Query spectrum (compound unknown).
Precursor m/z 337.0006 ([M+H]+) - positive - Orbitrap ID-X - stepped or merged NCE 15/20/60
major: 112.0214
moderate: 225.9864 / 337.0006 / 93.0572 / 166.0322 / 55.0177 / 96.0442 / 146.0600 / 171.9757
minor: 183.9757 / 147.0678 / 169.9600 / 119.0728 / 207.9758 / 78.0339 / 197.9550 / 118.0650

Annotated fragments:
225.9864 C9H9BrNO+, 112.0214 C5H6NS+, 93.0572 C6H7N+
Give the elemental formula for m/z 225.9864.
C9H9BrNO+
Proposed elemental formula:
C14H13BrN2OS
Q: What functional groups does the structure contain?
amide, thioether, benzene ring, pyridine, aryl bromide
Deduced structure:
c1cc(NC(=O)CCSc2ccccn2)ccc1Br
Known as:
N-(4-bromophenyl)-3-(2-pyridinylsulfanyl)propanamide
